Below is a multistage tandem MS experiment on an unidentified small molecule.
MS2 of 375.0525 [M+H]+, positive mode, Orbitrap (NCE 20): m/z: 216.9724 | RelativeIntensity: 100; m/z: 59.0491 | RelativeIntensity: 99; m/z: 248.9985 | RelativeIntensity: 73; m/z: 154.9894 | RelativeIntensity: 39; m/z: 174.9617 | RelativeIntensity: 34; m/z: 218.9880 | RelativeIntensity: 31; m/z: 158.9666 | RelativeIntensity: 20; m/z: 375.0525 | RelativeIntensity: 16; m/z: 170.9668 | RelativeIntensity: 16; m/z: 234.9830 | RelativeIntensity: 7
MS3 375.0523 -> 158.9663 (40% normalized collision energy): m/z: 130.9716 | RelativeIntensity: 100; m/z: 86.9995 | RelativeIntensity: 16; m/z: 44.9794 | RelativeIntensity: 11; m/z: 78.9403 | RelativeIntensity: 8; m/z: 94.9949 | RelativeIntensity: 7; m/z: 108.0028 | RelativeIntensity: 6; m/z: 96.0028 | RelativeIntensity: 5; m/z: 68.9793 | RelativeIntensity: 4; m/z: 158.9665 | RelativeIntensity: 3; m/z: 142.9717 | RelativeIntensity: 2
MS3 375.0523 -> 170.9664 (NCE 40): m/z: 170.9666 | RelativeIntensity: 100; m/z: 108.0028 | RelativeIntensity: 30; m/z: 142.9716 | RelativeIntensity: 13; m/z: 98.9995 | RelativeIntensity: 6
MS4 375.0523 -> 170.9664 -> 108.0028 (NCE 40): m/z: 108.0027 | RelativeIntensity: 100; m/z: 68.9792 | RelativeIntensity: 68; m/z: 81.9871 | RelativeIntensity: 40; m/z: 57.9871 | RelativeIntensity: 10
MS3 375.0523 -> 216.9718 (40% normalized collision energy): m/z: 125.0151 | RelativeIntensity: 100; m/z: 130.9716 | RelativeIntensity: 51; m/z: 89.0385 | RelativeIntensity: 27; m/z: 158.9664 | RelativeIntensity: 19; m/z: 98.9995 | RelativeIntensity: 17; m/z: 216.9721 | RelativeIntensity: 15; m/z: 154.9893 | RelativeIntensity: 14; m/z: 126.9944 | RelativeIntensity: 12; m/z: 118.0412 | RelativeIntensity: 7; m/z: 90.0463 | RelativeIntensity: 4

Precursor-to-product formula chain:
C13H16ClN4O5S+ -(C7H12N4O4)-> C6H4ClOS+
C13H16ClN4O5S+ -(C6H12N4O4)-> C7H4ClOS+
C13H16ClN4O5S+ -(C5H10N4O2)-> C8H6ClO3S+
- Which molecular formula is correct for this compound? C13H15ClN4O5S
- SMILES: c1ncn(CC(=O)NS(=O)(=O)c2cc(Cl)ccc2OCCOC)n1
